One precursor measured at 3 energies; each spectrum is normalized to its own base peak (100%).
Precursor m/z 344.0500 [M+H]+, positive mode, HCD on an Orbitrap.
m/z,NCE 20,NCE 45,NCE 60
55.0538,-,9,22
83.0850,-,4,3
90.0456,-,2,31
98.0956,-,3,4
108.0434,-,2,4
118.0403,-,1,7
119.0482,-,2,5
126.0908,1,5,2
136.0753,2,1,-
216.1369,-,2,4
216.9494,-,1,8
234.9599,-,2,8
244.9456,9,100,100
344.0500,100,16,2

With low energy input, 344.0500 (C14H19INO+) is the prominent product ion; with high energy input, 244.9456 (C8H6IO+) is.
FORMULA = C14H18INO
NAME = 1-(3-iodo-4-methylbenzoyl)azepane
SMILES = Cc1ccc(C(=O)N2CCCCCC2)cc1I
